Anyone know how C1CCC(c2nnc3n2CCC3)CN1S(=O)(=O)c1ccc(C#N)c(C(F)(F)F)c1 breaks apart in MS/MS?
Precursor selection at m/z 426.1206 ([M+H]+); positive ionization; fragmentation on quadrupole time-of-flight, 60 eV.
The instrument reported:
#	Mass	Rel. Int.
1	136.0875	100.0
2	110.0716	37.0
3	123.0795	12.8
4	150.1029	11.0
5	162.1031	8.9
6	163.1038	7.4
7	149.0946	7.3
Ion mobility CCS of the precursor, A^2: 197.5
